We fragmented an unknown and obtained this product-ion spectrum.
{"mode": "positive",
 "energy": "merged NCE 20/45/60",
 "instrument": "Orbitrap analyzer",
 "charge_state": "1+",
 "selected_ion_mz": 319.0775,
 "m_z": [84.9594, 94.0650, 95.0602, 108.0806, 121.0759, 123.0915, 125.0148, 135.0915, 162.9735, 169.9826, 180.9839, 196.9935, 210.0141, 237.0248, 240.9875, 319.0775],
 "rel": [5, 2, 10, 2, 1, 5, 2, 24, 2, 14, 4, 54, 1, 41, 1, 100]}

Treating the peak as [M+H]+ leaves a neutral of 319.0775 - 1.0073 = 318.0702 Da.
We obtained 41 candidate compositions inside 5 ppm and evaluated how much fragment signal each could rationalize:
C8H14F3N4O4P -0.8 ppm, 93%
C15H15ClN4S -1.2 ppm, 96%
C10H12F2N6O2S -2.6 ppm, 94%
C11H16FN4O2PS -4.2 ppm, 94%
Looks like C15H15ClN4S is the answer: fragments fit, -1.2 ppm, RDBE 10.
My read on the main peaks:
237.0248 C11H10ClN2S+, loss of C4H6N2
196.9935 C8H6ClN2S+, loss of C7H10N2
169.9826 C7H5ClNS+, loss of C8H11N3
135.0915 C8H11N2+, loss of C7H5ClN2S
123.0915 C7H11N2+, loss of C8H5ClN2S
95.0602 C5H7N2+, loss of C10H9ClN2S
Formula C15H15ClN4S - structure Cc1cnn(CC2CN(c3nc4c(Cl)cccc4s3)C2)c1.
